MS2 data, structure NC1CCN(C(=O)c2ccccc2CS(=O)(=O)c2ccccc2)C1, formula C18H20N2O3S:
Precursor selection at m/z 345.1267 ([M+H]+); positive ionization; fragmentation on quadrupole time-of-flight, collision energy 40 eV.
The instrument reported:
|| m/z || интенсивность ||
|| 125.006 || 100 ||
|| 195.081 || 48 ||
|| 97.011 || 16 ||
|| 177.071 || 13 ||
|| 259.044 || 9 ||
|| 203.119 || 8 ||
|| 157.077 || 7 ||
|| 118.042 || 5 ||
|| 194.073 || 5 ||
|| 119.049 || 3 ||
|| 146.060 || 3 ||
|| 175.087 || 3 ||
|| 134.060 || 2 ||
|| 167.086 || 2 ||
CCS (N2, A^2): 175.7
